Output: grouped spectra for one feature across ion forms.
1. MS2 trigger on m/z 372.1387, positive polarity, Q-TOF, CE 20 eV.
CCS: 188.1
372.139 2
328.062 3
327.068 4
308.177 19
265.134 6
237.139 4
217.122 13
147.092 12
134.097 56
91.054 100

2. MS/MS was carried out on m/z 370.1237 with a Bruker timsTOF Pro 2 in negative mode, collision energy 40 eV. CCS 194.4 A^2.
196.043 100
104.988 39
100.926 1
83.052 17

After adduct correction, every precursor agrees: 371.1314 from 372.1387 as [M+H]+, 371.1310 from 370.1237 as [M-H]-.
1. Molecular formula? C19H21N3O3S
2. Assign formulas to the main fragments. from the [M-H]- precursor, 196.043 C9H10NO2S-, 104.988 C2H3NO2S-
3. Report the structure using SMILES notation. CCc1ccc(-c2noc(C(C)NS(=O)(=O)Cc3ccccc3)n2)cc1
